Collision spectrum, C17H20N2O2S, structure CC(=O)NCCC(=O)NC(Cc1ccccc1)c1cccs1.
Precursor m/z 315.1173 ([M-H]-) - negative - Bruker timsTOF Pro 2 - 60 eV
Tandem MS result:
BEGIN PEAKS
[82.9957,835]
[116.0493,258]
[118.0658,999]
[233.1291,39]
END PEAKS
CCS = 176.6
